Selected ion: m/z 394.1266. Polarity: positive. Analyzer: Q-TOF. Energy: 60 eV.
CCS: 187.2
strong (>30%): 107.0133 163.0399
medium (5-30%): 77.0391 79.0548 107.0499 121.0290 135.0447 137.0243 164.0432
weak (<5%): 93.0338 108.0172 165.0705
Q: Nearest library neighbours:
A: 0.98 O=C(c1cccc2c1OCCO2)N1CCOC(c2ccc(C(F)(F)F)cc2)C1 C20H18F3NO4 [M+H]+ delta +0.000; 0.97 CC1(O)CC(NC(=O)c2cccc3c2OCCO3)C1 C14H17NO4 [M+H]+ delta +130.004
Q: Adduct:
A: [M+H]+
Q: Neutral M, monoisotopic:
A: 393.1188
Q: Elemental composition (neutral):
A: C20H18F3NO4
Q: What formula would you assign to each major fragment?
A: 107.0133 C6H3O2+, 79.0548 C6H7+, 77.0391 C6H5+
Q: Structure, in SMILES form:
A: O=C(c1cccc2c1OCCO2)N1CCOC(c2cccc(C(F)(F)F)c2)C1
